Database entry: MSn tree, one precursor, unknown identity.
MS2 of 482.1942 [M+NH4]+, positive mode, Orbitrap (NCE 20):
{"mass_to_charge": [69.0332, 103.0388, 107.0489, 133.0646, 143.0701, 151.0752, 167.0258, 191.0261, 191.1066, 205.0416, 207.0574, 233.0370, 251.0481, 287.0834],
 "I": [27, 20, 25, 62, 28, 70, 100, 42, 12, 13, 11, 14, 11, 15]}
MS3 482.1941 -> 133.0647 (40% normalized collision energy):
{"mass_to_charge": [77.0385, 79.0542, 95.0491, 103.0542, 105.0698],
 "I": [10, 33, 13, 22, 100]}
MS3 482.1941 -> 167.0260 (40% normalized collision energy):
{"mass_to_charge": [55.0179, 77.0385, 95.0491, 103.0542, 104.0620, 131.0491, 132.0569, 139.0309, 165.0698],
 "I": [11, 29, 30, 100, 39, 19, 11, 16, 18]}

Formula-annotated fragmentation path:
C24H33ClNO7+ -(C15H24ClNO6)-> C9H9O+
C24H33ClNO7+ -(C15H25NO6)-> C9H8ClO+
Formula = C24H29ClO7
Class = Benzenoids > Benzene and substituted derivatives
Smiles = OCC1OC(c2ccc(Cl)c(Cc3ccc(OCCOC4CC4)cc3)c2)C(O)C(O)C1O
Name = Bexagliflozin
